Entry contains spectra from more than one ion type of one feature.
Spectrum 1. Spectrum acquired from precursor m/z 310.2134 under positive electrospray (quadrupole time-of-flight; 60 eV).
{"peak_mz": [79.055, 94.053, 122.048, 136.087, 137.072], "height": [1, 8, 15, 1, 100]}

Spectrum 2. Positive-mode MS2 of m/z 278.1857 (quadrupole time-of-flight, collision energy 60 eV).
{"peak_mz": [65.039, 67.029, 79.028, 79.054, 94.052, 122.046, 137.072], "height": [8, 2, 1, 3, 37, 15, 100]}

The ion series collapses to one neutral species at 309.2061 from 310.2134 as [M+H]+, 309.2046 from 278.1857 as [M+H-CH3OH]+.
formula	C16H27N3O3
fragments	from the [M+H]+ precursor, 137.072 C7H9N2O+
smiles	COC(=O)C(C)(C)NC(=O)c1cc(C(C)C)n(C(C)(C)C)n1
